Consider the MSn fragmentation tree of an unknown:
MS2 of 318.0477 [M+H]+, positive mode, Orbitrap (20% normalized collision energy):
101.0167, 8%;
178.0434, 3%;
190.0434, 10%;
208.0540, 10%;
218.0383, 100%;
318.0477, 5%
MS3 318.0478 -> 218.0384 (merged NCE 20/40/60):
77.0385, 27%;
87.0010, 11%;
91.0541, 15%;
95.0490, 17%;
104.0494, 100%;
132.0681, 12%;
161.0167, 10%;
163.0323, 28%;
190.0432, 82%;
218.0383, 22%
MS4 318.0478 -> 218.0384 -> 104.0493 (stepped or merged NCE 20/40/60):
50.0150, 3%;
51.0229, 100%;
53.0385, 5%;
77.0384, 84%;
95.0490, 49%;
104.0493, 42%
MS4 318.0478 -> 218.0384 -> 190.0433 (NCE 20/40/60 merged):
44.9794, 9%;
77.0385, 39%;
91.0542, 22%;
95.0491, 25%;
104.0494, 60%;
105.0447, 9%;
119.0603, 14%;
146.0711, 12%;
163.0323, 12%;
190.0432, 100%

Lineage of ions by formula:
C13H12N5OS2+ -(C3H4N2S)-> C10H8N3OS+ -(CO)-> C9H8N3S+
FORMULA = C13H11N5OS2
SMILES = O=C(CSc1ncn(-c2ccccc2)n1)Nc1nccs1
